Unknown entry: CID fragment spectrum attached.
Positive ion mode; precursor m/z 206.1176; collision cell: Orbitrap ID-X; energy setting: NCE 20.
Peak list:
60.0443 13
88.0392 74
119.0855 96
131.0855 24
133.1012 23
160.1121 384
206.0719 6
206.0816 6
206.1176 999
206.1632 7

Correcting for [M+H]+, the parent compound comes out at 206.1176 - 1.0073 = 205.1103 Da.
Mass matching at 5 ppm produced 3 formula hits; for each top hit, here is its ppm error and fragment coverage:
C12H15NO2 +0.2 ppm, 100%
C5H15N7S -3.1 ppm, 0%
C7H16ClN5 +4.4 ppm, 0%
Evidence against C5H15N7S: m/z 160.1121 is matched only by C11H14N+ from C12H15NO2.
Final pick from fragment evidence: C12H15NO2, at +0.2 ppm, RDBE 6.
So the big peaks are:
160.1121 C11H14N+, loss of formic acid (or H2O + CO) (CH2O2)
119.0855 C9H11+, loss of C3H5NO2
88.0392 C3H6NO2+, loss of C9H10
Possible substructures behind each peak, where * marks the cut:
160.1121 *CN1CCc2c(C)cccc2C1
The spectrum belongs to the C12H15NO2 compound Cc1cccc2c1CCN(CC(=O)O)C2.
